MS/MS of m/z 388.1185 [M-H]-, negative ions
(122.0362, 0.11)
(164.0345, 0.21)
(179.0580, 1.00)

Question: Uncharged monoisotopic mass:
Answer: 389.1255
Question: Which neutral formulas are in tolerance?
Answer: C18H20ClN5O3 (+0.8 ppm), C17H25Cl2N3O3 (-3.9 ppm), C15H24ClN5O3S (-7.9 ppm), C12H27N3O7S2 (-8.4 ppm), C14H15F4N7O2 (+8.8 ppm); 118 CHNOPSFCl formulas within 10 ppm
Question: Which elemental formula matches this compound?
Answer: C18H20ClN5O3
Question: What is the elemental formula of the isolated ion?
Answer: C18H19ClN5O3-
Question: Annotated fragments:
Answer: 179.0580 C7H7N4O2-
Question: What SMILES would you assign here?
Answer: Cn1c(=O)c2c(ncn2CCCC(=O)NCc2cccc(Cl)c2)n(C)c1=O
Question: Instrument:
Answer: Bruker timsTOF Pro 2
Question: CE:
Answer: stepped 20/40/60 eV
Question: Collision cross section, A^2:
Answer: 197.4
